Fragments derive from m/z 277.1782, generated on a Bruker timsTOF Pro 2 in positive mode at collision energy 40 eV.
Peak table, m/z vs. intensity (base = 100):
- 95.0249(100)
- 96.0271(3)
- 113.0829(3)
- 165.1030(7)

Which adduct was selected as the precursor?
[M+H]+
State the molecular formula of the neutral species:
C13H20N6O
Structure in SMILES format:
CCC(CC)n1ccc(C(=O)N(C)Cc2nnc[nH]2)n1
